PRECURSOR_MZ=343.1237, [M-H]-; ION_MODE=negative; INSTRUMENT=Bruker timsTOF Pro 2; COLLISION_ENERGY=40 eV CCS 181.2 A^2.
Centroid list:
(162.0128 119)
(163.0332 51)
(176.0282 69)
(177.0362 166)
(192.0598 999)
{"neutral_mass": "344.1307", "formula": "C17H20N4O2S", "fragments": "192.0598 C9H10N3S-, 176.0282 C8H6N3S-, 162.0128 C7H4N3S-", "name": "5-[({6-ethylthieno[2,3-d]pyrimidin-4-yl}(methyl)amino)methyl]-3-methoxy-2-methyl-1,4-dihydropyridin-4-one", "smiles": "CCc1cc2c(N(C)Cc3c[nH]c(C)c(OC)c3=O)ncnc2s1"}
